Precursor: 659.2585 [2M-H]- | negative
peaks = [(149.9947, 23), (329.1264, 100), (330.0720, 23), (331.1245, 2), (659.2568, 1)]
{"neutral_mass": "330.1326", "formula": "C14H20F2N4OS", "fragments": "149.9947 C3H2F2N3S-", "smiles": "CC1(C)C2CCC1(C)C(NC(=O)Nc1nnc(C(F)F)s1)C2", "name": "1-[5-(difluoromethyl)-1,3,4-thiadiazol-2-yl]-3-{1,7,7-trimethylbicyclo[2.2.1]heptan-2-yl}urea", "instrument": "Bruker timsTOF Pro 2", "collision_energy": "20/40/60 eV combined", "ccs": "252.7"}
